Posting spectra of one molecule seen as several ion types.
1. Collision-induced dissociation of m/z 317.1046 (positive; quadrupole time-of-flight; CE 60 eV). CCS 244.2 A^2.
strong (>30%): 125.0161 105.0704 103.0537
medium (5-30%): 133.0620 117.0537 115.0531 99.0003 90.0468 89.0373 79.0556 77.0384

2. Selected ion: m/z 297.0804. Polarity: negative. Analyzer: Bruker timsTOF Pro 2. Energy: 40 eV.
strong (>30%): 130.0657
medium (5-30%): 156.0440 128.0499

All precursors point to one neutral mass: 316.0973 from 317.1046 as [M+H]+, 316.0982 from 297.0804 as [M-H-H2O]-.
Which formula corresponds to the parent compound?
C17H17ClN2O2
Annotate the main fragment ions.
from the [M+H]+ precursor, 125.0161 C7H6Cl+, 105.0704 C8H9+, 103.0537 C8H7+, 89.0373 C7H5+, 79.0556 C6H7+
Structure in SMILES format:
O=C(NCc1cccc(Cl)c1)NC1c2ccccc2CC1O
